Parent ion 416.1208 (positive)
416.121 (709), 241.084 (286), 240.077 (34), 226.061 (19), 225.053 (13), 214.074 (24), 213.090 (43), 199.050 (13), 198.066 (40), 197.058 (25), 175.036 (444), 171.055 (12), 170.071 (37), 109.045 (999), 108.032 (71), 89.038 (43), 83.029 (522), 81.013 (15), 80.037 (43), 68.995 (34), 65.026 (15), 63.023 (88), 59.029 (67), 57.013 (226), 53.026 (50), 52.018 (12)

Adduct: [M+H]+
Neutral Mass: 415.1144
Formula: C21H16F3N3O3
Precursor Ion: C21H17F3N3O3+
Smiles: c1(OC)cccc(-c2cc3c(=O)n(Cc4ccccc4OC(F)(F)F)ccn3n2)c1
Instrument: Orbitrap ID-X, MSn scans merged into one pseudo-MS2
Collision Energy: NCE 20/40/45/60 merged
